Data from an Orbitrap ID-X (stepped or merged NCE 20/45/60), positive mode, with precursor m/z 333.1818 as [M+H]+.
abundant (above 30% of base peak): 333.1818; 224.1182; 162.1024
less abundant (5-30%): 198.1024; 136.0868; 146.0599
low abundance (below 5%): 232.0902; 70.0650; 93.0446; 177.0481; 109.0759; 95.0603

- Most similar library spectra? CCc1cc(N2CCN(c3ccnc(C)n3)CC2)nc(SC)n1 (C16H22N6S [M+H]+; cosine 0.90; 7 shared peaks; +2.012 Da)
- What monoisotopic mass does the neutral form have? 332.1749
- Formula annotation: C19H20N6
- what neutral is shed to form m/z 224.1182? C5H7N3
- What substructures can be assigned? benzene ring, piperazine, pyrimidine
- Please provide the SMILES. c1ccc(-c2cc(N3CCN(c4ccnc(C)n4)CC3)ncn2)cc1
